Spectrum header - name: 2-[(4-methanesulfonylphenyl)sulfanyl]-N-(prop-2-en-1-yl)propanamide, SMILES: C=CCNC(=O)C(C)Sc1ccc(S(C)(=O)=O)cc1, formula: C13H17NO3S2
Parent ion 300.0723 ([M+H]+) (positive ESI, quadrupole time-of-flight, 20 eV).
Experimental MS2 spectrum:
    x:84.0811; intensity:2; label:C5H10N+
    x:113.0836; intensity:10; label:C6H11NO+
    x:136.0346; intensity:8; label:C8H8S+
    x:215.0205; intensity:100; label:C9H11O2S2+
    x:217.0167; intensity:12
    x:300.0732; intensity:22; label:C13H18NO3S2+
Collision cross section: 166.0
